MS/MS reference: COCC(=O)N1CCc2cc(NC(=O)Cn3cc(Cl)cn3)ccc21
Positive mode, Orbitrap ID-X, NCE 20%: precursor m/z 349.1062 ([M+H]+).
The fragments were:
349.1053 <100>,
289.0850 <90>,
187.0864 <88>,
115.0056 <37>,
331.0952 <16>,
147.0915 <13>,
276.0770 <12>,
174.0788 <8>,
299.0693 <7>,
159.0915 <7>,
219.1127 <6>,
206.1047 <6>,
207.1128 <5>,
215.0814 <5>,
173.0706 <5>,
45.0334 <4>,
275.0692 <4>,
157.0759 <4>,
277.0849 <3>,
259.0737 <3>
